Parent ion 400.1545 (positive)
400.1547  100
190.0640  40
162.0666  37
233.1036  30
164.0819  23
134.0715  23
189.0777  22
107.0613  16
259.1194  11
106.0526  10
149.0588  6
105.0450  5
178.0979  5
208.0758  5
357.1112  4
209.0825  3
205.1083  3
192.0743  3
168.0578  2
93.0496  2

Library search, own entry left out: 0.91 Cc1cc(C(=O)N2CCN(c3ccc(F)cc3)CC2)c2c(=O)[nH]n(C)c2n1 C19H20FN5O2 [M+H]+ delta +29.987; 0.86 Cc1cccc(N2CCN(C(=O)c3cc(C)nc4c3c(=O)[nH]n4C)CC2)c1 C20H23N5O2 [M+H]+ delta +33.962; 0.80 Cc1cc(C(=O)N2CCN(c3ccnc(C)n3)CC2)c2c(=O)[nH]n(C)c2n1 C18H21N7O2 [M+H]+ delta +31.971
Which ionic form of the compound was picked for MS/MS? [M+H]+
Formula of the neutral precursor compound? C20H22ClN5O2
Exercise: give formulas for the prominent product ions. 233.1036 C11H13N4O2+; 189.0777 C9H9N4O+; 164.0819 C8H10N3O+; 162.0666 C8H8N3O+; 134.0715 C7H8N3+
Which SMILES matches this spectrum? Cc1cc(C(=O)N2CCN(c3cc(Cl)ccc3C)CC2)c2c(=O)[nH]n(C)c2n1
Instrument: Bruker timsTOF Pro 2
CE: 20/40/60 eV combined
CCS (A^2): 196.6
